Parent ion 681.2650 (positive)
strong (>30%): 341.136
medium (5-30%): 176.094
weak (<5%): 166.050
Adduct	[2M+H]+
Neutral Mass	340.1284
Formula	C16H16N6O3
Fragments	341.136 C16H17N6O3+; 176.094 C8H10N5+; 166.050 C8H8NO3+
Smiles	CC(NC(=O)c1ccco1)C(=O)Nc1cccc(-c2nnnn2C)c1
Name	2-[(furan-2-yl)formamido]-N-[3-(1-methyl-1H-1,2,3,4-tetrazol-5-yl)phenyl]propanamide
Instrument	Bruker timsTOF Pro 2
Collision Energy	20 eV
Ccs	252.0
